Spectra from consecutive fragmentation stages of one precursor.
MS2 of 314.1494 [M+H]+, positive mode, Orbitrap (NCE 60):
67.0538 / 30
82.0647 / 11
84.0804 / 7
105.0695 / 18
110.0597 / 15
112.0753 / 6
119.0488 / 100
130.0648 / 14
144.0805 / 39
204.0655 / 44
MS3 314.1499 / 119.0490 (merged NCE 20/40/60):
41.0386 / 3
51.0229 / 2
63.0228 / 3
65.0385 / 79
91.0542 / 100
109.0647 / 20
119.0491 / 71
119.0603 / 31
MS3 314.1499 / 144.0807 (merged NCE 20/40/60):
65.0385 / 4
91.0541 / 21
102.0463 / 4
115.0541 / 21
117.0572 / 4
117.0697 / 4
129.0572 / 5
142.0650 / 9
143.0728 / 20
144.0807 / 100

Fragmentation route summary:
C17H20N3O3+, minus C7H10N2O3 gives C10H10N+
{"formula": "C17H19N3O3", "smiles": "Cc1ccc(-c2cc(C(=O)N3CCC(C(N)=O)CC3)no2)cc1"}
